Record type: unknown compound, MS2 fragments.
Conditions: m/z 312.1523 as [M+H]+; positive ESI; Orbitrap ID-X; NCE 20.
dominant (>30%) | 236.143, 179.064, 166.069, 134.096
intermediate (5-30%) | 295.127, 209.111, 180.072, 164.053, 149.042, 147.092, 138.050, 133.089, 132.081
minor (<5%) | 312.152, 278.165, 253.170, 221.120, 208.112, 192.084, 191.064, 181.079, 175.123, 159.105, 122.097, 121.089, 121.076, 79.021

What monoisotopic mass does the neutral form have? 311.1456. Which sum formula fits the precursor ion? C18H22N3S+. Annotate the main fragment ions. 295.127 C18H19N2S+; 236.143 C17H18N+; 179.064 C9H11N2S+; 166.069 C9H12NS+; 134.096 C9H12N+. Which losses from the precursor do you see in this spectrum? H3N (ammonia) to 295.127. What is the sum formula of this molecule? C18H21N3S. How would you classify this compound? Benzene and substituted derivatives / Xylenes. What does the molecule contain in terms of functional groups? aniline nitrogen, benzene ring. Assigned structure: CCC1(c2ccccc2)NC(=S)N(c2ccc(C)c(C)c2)N1.
